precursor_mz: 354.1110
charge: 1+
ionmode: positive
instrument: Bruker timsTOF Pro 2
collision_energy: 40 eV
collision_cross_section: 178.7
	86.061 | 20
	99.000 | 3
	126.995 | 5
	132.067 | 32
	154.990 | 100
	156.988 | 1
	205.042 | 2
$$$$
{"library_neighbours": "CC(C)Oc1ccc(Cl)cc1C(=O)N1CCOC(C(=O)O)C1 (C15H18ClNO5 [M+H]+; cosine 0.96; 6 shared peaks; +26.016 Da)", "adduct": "[M+H]+", "formula": "C17H20ClNO5", "smiles": "C1CCC(Oc2ccc(Cl)cc2C(=O)N2CCOC(C(=O)O)C2)C1"}
